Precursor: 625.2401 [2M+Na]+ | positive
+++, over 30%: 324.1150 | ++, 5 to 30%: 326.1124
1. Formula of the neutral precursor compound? C16H19N3OS
2. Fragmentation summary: 324.1150 C16H19N3NaOS+
3. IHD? 9
4. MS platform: Bruker timsTOF Pro 2
5. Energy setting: 40 eV
6. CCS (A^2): 254.0
